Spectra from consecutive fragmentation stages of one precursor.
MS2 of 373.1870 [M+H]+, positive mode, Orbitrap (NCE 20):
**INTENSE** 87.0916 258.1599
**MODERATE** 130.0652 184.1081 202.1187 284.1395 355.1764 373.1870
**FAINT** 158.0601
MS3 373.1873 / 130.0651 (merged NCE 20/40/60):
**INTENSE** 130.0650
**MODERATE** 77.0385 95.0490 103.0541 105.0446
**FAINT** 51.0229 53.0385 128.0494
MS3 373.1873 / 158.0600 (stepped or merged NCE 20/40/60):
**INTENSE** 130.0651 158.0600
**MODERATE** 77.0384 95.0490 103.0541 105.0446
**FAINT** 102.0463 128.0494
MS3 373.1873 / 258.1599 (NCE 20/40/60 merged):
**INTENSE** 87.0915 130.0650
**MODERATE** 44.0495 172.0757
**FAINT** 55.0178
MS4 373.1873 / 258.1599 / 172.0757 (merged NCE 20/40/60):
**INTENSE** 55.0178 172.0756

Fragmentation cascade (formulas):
C19H25N4O4+, minus C10H17N3O4 gives C9H8N+
C19H25N4O4+, minus C4H5NO3 gives C15H20N3O+, minus C4H10N2 gives C11H10NO+
Formula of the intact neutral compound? C19H24N4O4. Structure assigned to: N-({4-[3-(1H-indol-3-yl)propanoyl]piperazin-1-yl}carbonyl)-beta-alanine. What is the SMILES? O=C(O)CCNC(=O)N1CCN(C(=O)CCc2c[nH]c3ccccc23)CC1.
